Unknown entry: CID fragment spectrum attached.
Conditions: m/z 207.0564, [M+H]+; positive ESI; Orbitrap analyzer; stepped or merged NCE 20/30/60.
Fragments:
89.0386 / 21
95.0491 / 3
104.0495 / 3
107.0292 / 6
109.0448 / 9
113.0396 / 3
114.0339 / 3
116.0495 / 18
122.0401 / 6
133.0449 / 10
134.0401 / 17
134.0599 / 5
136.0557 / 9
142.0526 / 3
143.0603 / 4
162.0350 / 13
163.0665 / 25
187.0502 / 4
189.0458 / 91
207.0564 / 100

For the [M+H]+ case the neutral comes to 207.0564 - 1.0073 = 206.0491 Da.
Neutral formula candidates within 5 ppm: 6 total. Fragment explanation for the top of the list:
C10H7FN2O2 -0.2 ppm, 100%
C11H11O2P -2.6 ppm, 9%
C7H11ClF4 +2.8 ppm, 0%
C12H11ClO -3.5 ppm, 9%
C5H8ClFN6 +4.0 ppm, 21%
m/z 189.0458 cannot arise from C5H8ClFN6, but from C10H7FN2O2 it is readily C10H6FN2O+.
Best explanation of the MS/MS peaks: C10H7FN2O2 (-0.2 ppm, RDBE 8).
Given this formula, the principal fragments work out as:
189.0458 C10H6FN2O+, loss of water (H2O)
187.0502 C10H7N2O2+, loss of hydrogen fluoride (FH)
163.0665 C9H8FN2+, loss of carbon dioxide (CO2)
143.0603 C9H7N2+, loss of CHFO2
109.0448 C7H6F+, loss of C3H2N2O2; fluorobenzyl
Substructure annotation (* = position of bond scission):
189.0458 *C(=O)c1cn[nH]c1-c1ccccc1F
187.0502 *c1ccccc1-c1[nH]ncc1C(=O)O
163.0665 *c1cn[nH]c1-c1ccccc1F
143.0603 *c1ccccc1-c1[nH]ncc1*
These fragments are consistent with 3-(2-FLUOROPHENYL)-1H-PYRAZOLE-4-CARBOXYLIC ACID, C10H7FN2O2 (O=C(O)c1cn[nH]c1-c1ccccc1F).
